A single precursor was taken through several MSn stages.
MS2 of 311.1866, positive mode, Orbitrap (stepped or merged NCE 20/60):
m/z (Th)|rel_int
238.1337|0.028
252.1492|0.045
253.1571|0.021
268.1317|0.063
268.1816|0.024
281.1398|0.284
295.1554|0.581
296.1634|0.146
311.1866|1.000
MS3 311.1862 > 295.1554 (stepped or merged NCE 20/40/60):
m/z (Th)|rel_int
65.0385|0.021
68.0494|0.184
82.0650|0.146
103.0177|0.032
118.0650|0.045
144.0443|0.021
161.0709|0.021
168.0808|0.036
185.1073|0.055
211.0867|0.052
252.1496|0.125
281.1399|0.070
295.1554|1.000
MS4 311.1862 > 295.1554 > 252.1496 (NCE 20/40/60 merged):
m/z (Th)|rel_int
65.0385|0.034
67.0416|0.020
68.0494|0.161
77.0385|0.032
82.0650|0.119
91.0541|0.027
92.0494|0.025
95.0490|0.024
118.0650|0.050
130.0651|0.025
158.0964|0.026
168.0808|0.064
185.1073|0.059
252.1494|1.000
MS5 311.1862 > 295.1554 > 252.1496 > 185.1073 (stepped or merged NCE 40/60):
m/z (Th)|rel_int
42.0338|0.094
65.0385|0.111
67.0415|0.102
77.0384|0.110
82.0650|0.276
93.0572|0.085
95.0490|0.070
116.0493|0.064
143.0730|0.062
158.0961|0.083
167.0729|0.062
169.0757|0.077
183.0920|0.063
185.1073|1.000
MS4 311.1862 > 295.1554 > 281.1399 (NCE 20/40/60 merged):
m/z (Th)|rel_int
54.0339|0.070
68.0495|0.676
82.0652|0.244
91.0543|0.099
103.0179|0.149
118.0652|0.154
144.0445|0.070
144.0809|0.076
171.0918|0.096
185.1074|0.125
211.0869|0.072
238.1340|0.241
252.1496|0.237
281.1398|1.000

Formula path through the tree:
C18H23N4O+ -(CH4)-> C17H19N4O+ -(CHNO)-> C16H18N3+
C18H23N4O+ -(CH4)-> C17H19N4O+ -(CH2)-> C16H17N4O+
{"adduct": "[M+H]+", "formula": "C18H22N4O", "smiles": "NC(=O)c1ccc(Nc2cc(C(C)(C)C)nc(C3CC3)n2)cc1"}
